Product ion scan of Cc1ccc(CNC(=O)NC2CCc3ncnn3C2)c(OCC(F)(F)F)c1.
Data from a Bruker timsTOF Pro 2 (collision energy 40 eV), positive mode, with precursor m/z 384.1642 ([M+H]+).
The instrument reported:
(79.055) 0.023 / (103.055) 0.020 / (105.071) 0.430 / (122.072) 0.071 / (139.099) 0.022 / (165.078) 0.239 / (203.069) 1.000 C10H10F3O+
